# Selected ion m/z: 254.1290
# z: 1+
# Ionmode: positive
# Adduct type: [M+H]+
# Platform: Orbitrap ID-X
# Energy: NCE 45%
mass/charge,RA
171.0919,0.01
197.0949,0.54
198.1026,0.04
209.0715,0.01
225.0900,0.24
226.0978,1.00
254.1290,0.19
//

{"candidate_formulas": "C7H17ClFN7 (-0.3 ppm), C15H15N3O (+0.8 ppm), C7H19N5O3S (+3.4 ppm), C12H16FN3O2 (-3.7 ppm)", "formula": "C15H15N3O", "neutral_losses": "C2H4 (ethylene) to 226.0978", "class": "Quinolines and derivatives / Benzoquinolines", "name": "Ethacridine", "smiles": "CCOc1ccc2nc3cc(N)ccc3c(N)c2c1"}
